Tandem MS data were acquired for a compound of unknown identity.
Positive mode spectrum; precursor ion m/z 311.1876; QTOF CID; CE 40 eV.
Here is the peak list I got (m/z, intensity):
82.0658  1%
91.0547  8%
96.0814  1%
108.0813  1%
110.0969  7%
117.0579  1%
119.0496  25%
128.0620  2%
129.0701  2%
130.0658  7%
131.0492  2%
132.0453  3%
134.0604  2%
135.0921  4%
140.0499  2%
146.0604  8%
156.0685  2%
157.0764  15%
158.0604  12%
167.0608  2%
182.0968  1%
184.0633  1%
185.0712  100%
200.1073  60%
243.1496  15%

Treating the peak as [M+H]+ leaves a neutral of 311.1876 - 1.0073 = 310.1803 Da.
A 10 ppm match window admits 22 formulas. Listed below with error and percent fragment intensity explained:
C10H24ClFN8 +2.2 ppm, 83%
C18H22N4O +3.1 ppm, 100%
C8H20F2N10O +4.4 ppm, 84%
C10H26N6O3S +5.2 ppm, 66%
C13H22F4N4 +7.3 ppm, 66%
The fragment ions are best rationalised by C18H22N4O (delta +3.1 ppm, RDBE 10).
Peak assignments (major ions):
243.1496 C15H19N2O+, loss of C3H4N2
200.1073 C13H14NO+, loss of C5H9N3
185.0712 C11H9N2O+, loss of C7H14N2
157.0764 C10H9N2+, loss of C8H14N2O
119.0496 C8H7O+, loss of C10H16N4
It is 2-methyl-6-{2-[(1H-pyrazol-1-yl)methyl]benzoyl}-2,6-diazaspiro[3.4]octane, C18H22N4O; SMILES string CN1CC2(CCN(C(=O)c3ccccc3Cn3cccn3)C2)C1.
